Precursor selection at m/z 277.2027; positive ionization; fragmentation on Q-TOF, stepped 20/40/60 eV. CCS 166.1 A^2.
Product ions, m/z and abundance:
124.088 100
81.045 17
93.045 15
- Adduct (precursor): [M+H]+
- Top-ranked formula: C15H24N4O
- What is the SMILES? CC1CCCC(C)C1NC(=O)N(C)Cc1cnccn1
